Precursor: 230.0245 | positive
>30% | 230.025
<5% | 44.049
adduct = [M+H]+
candidate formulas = C9H9Cl2N3 (-0.6 ppm), C8H3N7S (+0.7 ppm), C7H5ClFN5O (+2.4 ppm), C7H4F5NO2 (+4.4 ppm); 11 CHNOPSFCl formulas within 5 ppm
formula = C9H9Cl2N3
groups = aniline nitrogen; guanidine; benzene ring; aryl chloride
name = clonidine
smiles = Clc1cccc(Cl)c1NC1=NCCN1
instrument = Orbitrap ID-X
collision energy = NCE 20%
